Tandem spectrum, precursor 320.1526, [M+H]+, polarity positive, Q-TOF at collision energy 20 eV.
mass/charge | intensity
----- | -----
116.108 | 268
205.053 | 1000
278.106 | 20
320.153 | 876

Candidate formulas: C7H20ClF2N9O (+1.8 ppm), C15H18FN5O2 (+2.7 ppm), C10H16F3N9 (-8.6 ppm); 35 CHNOPSFCl formulas within 10 ppm
Empirical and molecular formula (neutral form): C15H18FN5O2
Interpreted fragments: 205.053 C9H6FN4O+; 116.108 C6H14NO+
Degrees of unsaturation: 9
Any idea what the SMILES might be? CC(C)OC1CN(C(=O)Nc2ccn(-c3ncccc3F)n2)C1
